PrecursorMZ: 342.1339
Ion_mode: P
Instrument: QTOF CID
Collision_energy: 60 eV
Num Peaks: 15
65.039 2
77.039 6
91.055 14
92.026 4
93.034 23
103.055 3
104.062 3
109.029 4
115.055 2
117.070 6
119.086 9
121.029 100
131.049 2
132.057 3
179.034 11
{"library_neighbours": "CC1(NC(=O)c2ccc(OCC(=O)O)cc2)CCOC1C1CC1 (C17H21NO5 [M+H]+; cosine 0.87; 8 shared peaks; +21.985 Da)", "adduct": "[M+H]+", "formula": "C19H19NO5", "smiles": "Cc1cccc2c1CC(NC(=O)c1ccc(OCC(=O)O)cc1)CO2"}
